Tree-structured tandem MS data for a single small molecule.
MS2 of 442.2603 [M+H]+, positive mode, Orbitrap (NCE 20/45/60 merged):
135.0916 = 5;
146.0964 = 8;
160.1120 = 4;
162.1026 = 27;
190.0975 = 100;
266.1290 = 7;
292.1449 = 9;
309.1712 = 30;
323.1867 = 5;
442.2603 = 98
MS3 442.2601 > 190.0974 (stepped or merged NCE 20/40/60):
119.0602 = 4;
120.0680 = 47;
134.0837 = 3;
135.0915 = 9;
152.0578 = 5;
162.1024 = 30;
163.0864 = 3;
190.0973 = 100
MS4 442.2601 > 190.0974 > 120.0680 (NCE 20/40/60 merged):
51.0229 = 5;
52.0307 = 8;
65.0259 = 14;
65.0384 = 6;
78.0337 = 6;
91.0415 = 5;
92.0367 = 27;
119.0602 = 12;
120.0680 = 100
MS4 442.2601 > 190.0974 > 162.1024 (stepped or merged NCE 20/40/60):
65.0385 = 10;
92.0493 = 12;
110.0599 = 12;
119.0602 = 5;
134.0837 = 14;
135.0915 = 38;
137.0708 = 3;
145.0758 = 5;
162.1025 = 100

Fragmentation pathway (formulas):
C27H32N5O+ -(C17H20N2)-> C10H12N3O+ -(C3H4NO)-> C7H8N2+
C27H32N5O+ -(C17H20N2)-> C10H12N3O+ -(CO)-> C9H12N3+
- Write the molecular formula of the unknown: C27H31N5O
- So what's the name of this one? 2-(3-PHENYLPIPERAZIN-1-YL)-N-[2-(1,2,3,4-TETRAHYDROISOQUINOLIN-2-YL)ETHYL]PYRIDINE-4-CARBOXAMIDE
- Proposed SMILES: O=C(NCCN1CCc2ccccc2C1)c1ccnc(N2CCNC(c3ccccc3)C2)c1
